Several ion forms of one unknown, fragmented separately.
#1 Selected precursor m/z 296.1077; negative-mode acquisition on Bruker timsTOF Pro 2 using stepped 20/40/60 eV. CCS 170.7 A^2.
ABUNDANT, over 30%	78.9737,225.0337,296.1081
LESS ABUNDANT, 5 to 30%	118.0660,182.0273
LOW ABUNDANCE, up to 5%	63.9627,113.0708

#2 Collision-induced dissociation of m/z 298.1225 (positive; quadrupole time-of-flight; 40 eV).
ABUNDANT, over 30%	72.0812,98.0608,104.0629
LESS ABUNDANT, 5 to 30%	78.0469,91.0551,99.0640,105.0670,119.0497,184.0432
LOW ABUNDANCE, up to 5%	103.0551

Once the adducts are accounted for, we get 297.1150 from 296.1077 as [M-H]-, 297.1152 from 298.1225 as [M+H]+.
1. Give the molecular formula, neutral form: C13H19N3O3S
2. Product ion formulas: from the [M+H]+ precursor, 184.0432 C8H10NO2S+; 119.0497 C8H7O+; 104.0629 C8H8+; 98.0608 C5H8NO+; 72.0812 C4H10N+
3. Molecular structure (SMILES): NS(=O)(=O)Cc1ccc(CNC(=O)N2CCCC2)cc1
4. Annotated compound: N-{[4-(sulfamoylmethyl)phenyl]methyl}pyrrolidine-1-carboxamide
